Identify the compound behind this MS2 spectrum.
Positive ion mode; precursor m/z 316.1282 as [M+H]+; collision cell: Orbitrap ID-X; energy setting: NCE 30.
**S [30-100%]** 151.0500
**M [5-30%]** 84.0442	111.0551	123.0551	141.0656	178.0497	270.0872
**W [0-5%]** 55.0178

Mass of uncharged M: 315.1219. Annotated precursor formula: C16H18N3O4+. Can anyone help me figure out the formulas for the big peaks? 270.0872 C14H12N3O3+, 178.0497 C9H8NO3+, 151.0500 C7H7N2O2+, 123.0551 C6H7N2O+, 111.0551 C5H7N2O+. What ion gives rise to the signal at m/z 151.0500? C7H7N2O2+. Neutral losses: C2H6O (ethanol) to 270.0872. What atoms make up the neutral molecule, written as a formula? C16H17N3O4. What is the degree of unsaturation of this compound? 10. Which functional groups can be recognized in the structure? ester, amide, benzene ring, pyrimidine. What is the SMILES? CCOC(=O)c1ccccc1NC(=O)Cn1cnc(C)cc1=O.
